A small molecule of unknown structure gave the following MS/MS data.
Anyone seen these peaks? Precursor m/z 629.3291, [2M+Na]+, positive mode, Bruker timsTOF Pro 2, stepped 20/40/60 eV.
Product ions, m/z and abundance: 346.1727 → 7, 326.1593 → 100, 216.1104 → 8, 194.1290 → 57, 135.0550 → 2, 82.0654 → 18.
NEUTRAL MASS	303.1695
FORMULA	C15H21N5O2
RDBE	8
GROUPS	tertiary amine; pyrrolidine
NAME	5-cyclopropyl-3-(1-{[5-(propan-2-yl)-1,3,4-oxadiazol-2-yl]methyl}pyrrolidin-2-yl)-1,2,4-oxadiazole
SMILES	CC(C)c1nnc(CN2CCCC2c2noc(C3CC3)n2)o1
